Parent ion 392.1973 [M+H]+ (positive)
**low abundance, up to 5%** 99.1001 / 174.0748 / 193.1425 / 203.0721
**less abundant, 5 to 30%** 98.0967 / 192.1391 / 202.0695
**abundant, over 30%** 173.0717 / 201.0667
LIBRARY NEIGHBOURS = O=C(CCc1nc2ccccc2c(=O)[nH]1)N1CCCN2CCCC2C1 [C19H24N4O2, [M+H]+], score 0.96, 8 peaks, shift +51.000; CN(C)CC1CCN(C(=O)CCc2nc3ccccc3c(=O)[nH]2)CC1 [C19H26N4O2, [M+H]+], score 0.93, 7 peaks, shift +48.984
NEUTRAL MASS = 391.1896
CANDIDATE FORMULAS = C23H25N3O3 (+1.1 ppm), C19H29F3NO2P (+3.1 ppm), C21H22FN7 (-5.2 ppm), C20H35Cl2NS (+8.4 ppm); 80 CHNOPSFCl formulas within 10 ppm
FORMULA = C23H25N3O3
GROUPS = amide, benzene ring, piperidine, pyrimidine
SMILES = c1ccc(OCC2CCN(C(=O)CCc3nc4ccccc4c(=O)[nH]3)CC2)cc1
NAME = 2-{3-oxo-3-[4-(phenoxymethyl)piperidin-1-yl]propyl}-3,4-dihydroquinazolin-4-one
INSTRUMENT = Bruker timsTOF Pro 2
COLLISION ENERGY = 40 eV
CCS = 200.8
